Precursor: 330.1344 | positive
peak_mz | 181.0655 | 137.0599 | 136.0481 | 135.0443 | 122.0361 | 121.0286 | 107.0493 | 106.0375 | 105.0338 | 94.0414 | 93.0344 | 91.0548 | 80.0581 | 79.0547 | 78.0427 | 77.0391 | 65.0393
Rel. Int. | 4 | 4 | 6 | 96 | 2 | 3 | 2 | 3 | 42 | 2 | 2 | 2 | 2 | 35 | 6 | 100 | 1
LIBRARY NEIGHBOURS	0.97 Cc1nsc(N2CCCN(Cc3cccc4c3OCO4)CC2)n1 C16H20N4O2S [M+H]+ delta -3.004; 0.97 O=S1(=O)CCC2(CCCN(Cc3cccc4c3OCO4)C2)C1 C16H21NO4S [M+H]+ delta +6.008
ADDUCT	[M+H]+
NEUTRAL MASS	329.1263
CANDIDATE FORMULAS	C12H25Cl2N3O3 (-0.5 ppm), C18H19NO5 (+2.4 ppm), C9H24N5O4PS (-4.7 ppm); 44 CHNOPSFCl formulas within 10 ppm
FORMULA	C18H19NO5
FRAGMENTS	137.0599 C8H9O2+; 135.0443 C8H7O2+; 105.0338 C7H5O+; 79.0547 C6H7+; 77.0391 C6H5+
DIAGNOSTIC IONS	77.0391 = phenyl
RDBE	10
SMILES	COC(=O)C(c1cccc(O)c1)N(C)Cc1cccc2c1OCO2
INSTRUMENT	Bruker timsTOF Pro 2
COLLISION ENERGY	60 eV
CCS	174.7
